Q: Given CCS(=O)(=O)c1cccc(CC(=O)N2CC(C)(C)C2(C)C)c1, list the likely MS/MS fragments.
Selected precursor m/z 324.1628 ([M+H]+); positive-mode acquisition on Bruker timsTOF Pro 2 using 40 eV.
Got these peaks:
big peaks [>30%]: 183.048
mid-size peaks [5-30%]: 118.042, 155.017, 165.067, 211.042
small peaks [<5%]: 91.054, 97.101, 145.103, 162.128, 185.046
CCS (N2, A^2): 181.2
